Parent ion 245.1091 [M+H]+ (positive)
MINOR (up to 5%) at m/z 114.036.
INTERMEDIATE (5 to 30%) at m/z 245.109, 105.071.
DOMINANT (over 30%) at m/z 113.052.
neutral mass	244.1012
formula	C14H13FN2O
precursor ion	C14H14FN2O+
smiles	CC(C(=O)Nc1ccncc1F)c1ccccc1
instrument	Bruker timsTOF Pro 2
collision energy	20 eV
ccs	155.9
